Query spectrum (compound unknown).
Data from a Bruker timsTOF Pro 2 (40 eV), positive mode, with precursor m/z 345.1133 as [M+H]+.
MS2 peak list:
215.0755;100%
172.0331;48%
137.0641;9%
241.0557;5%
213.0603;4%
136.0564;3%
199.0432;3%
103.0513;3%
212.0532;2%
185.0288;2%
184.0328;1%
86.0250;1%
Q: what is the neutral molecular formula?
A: C14H18ClFN4O3
Q: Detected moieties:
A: amide; alcohol; aniline nitrogen; urea; benzene ring; piperazine; aryl fluoride
Q: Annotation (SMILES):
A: NC(=O)NC(CO)C(=O)N1CCN(c2ccc(F)cc2Cl)CC1
